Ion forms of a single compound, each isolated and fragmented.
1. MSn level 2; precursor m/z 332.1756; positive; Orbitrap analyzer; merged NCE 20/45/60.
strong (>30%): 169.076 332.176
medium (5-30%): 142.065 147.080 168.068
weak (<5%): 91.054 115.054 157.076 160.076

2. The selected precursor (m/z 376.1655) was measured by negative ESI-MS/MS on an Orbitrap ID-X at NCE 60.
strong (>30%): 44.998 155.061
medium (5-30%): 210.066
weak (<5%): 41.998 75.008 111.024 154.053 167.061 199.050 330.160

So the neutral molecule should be 331.1683 from 332.1756 as [M+H]+; 331.1673 from 376.1655 as [M+HCOO]-.
Question: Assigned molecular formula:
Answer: C21H21N3O
Question: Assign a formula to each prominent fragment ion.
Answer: from the [M+HCOO]- precursor, 210.066 C12H8N3O-, 155.061 C10H7N2-, 154.053 C10H6N2-
Question: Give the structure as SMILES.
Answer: CCCc1ccc(C(=O)NCc2cccnc2-c2ccncc2)cc1
